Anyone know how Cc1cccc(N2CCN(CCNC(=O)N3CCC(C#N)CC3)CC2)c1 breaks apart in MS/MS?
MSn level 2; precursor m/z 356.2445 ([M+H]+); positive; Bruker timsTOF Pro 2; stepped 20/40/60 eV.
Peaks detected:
180.114(100.0)|356.246(64.2)|246.161(46.2)|137.072(21.4)|94.065(9.0)
134.097(8.5)|113.071(6.5)|67.054(4.3)|119.073(2.7)|109.076(2.4)
136.087(2.3)
CCS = 191.4
